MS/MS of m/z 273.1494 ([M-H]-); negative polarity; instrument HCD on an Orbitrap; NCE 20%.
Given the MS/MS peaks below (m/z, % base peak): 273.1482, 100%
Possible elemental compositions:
C7H20F2N6O3 (+0.7 ppm), C17H22O3 (-0.8 ppm), C12H23ClN4O (+2.3 ppm); 9 CHNOPSFCl formulas within 5 ppm
Predicted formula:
C17H22O3
Into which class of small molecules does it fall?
Carbonyl compounds
What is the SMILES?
CCC(C)C=C(C)C=Cc1cc(O)c(C)c(O)c1C=O
